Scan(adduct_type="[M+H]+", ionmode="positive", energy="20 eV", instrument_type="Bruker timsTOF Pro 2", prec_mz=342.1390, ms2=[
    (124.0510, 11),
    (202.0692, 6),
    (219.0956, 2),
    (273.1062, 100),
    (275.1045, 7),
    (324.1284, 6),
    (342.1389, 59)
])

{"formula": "C17H19N5OS", "name": "1-[3-(1,3-benzothiazol-2-yl)piperidin-1-yl]-3-(1H-1,2,4-triazol-1-yl)propan-1-one", "smiles": "O=C(CCn1cncn1)N1CCCC(c2nc3ccccc3s2)C1"}
